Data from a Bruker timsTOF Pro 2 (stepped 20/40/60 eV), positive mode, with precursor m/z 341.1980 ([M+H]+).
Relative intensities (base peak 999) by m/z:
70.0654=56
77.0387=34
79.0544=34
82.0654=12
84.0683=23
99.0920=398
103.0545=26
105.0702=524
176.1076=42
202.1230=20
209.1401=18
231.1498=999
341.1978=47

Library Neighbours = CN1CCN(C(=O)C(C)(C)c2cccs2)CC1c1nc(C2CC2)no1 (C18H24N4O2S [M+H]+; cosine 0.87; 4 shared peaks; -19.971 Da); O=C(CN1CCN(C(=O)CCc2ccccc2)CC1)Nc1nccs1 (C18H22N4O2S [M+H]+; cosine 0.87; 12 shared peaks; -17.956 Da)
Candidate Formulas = C19H24N4O2 (+2.3 ppm), C19H32OS2 (+3.7 ppm), C12H29FN6S2 (+8.3 ppm); 37 CHNOPSFCl formulas within 10 ppm
Formula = C19H24N4O2
Smiles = Cc1ccccc1CC(=O)N1CCN(Cc2nc(C3CC3)no2)CC1
